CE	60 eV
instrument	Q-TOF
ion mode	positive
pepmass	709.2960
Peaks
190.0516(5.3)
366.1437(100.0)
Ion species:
[2M+Na]+
Monoisotopic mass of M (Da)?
343.1532
Based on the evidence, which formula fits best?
C18H21N3O4
Which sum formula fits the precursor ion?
C36H42N6NaO8+
Enter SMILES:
CC1Oc2c(cccc2C(=O)N(CC(=O)NC2CC2)C2CC2)NC1=O
